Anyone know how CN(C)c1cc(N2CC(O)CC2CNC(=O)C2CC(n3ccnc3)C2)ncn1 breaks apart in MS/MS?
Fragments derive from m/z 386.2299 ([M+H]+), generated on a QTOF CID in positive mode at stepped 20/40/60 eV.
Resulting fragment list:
m/e	Relative intensity %	label
95.0611	3.3	C5H7N2+
139.0982	3.3	C6H11N4+
151.0989	3.3	C7H11N4+
163.0980	7.8	C8H11N4+
177.1135	4.3	C9H13N4+
181.1086	3.0	C8H13N4O+
189.1149	2.6	C10H13N4+
201.1144	2.6	C11H13N4+
203.1291	12.4	C11H15N4+
207.1246	2.7	C10H15N4O+
221.1403	100.0	C11H17N4O+
264.1455	3.7	C12H18N5O2+
318.1929	6.5	C16H24N5O2+
386.2307	95.1	C19H28N7O2+
Collision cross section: 188.1
